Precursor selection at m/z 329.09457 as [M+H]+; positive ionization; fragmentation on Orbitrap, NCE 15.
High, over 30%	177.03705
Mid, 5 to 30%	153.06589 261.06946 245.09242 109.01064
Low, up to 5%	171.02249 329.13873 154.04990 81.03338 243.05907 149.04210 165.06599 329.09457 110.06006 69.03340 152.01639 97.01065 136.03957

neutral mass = 328.0882
precursor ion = C17H17N2O3S+
fragments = 261.06946 C13H13N2O2S+, 245.09242 C13H13N2O3+, 177.03705 C10H9OS+, 153.06589 C7H9N2O2+, 109.01064 C6H5S+
formula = C17H16N2O3S
rdbe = 11
groups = amide, furan, thiophene
smiles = O=C(NCC(c1ccco1)c1cccs1)c1cc(C2CC2)on1
